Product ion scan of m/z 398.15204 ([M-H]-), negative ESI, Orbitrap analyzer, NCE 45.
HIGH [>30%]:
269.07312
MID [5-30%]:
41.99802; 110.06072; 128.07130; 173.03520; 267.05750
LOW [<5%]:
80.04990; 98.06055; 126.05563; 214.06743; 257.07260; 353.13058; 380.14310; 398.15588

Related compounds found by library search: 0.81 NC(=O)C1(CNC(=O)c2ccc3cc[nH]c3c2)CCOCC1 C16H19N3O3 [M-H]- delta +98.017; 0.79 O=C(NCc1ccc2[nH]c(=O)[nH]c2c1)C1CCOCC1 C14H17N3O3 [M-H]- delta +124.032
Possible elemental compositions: C21H22FN3O4 (-0.3 ppm), C15H30ClN3O5S (-0.4 ppm), C13H24ClF2N7O3 (-1.0 ppm), C15H27ClF5NO3 (-1.6 ppm); 60 CHNOPSFCl formulas within 5 ppm
What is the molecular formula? C21H22FN3O4
What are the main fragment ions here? 380.14310 C21H19FN3O3-; 269.07312 C15H10FN2O2-; 173.03520 C9H5N2O2-; 128.07130 C6H10NO2-; 126.05563 C6H8NO2-; 110.06072 C6H8NO-; 98.06055 C5H8NO-; 41.99802 CNO-
Anyone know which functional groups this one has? amide; benzene ring; aryl fluoride
Any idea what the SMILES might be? NC(=O)C1(CNC(=O)c2cccc(NC(=O)c3ccc(F)cc3)c2)CCOCC1
